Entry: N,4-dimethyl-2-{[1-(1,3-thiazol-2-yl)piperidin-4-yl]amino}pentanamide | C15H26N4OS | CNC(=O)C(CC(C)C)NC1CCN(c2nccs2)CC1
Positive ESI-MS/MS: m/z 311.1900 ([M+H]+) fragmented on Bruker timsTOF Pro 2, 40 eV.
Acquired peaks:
**+ (up to 5%)** 86.006 [C3H4NS+] 127.033 [C5H7N2S+]
**++ (5 to 30%)** 126.128 [C8H16N+] 139.033 [C6H7N2S+]
**+++ (over 30%)** 113.017 [C4H5N2S+] 167.064 [C8H11N2S+]
Ion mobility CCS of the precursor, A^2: 169.3
